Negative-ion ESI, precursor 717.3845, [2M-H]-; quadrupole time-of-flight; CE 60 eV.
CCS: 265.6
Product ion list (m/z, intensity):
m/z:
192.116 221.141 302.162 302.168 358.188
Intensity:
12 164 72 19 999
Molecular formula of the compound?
C18H25N5O3
Proposed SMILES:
CCc1nc(C(=O)N2CC(c3nc(COC)n[nH]3)C(C3CC3)C2)c(C)o1
